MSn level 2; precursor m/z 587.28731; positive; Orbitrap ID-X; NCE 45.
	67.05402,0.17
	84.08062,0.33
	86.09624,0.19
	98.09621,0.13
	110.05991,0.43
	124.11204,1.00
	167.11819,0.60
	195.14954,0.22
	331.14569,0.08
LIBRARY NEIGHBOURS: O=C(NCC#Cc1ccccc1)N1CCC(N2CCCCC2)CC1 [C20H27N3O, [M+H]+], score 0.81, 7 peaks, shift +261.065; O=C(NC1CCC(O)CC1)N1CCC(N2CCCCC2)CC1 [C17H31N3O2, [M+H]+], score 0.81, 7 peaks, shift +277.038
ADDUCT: [M+H]+
FORMULA: C33H38N4O6
CLASS: Alkaloids and derivatives > Camptothecins
NP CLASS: Alkaloids > Tryptophan alkaloids > Pyrroloquinoline alkaloids
SMILES: CCc1c2c(nc3ccc(OC(=O)N4CCC(N5CCCCC5)CC4)cc13)-c1cc3c(c(=O)n1C2)COC(=O)C3(O)CC
NAME: irinotecan
REPORTED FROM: Taiwanofungus camphoratus, Glycyrrhiza glabra
